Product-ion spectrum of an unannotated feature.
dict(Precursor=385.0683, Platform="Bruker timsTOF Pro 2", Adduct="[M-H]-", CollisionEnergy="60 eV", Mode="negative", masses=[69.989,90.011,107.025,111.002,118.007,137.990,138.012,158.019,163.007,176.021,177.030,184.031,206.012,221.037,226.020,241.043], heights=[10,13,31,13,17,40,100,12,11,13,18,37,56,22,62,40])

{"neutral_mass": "386.0748", "formula": "C16H16F2N2O5S", "groups": "ester; amide; methoxy; benzene ring; thiazole", "smiles": "CCOC(=O)c1sc(NC(=O)c2ccc(OC(F)F)c(OC)c2)nc1C", "name": "ethyl 2-[4-(difluoromethoxy)-3-methoxybenzamido]-4-methyl-1,3-thiazole-5-carboxylate"}
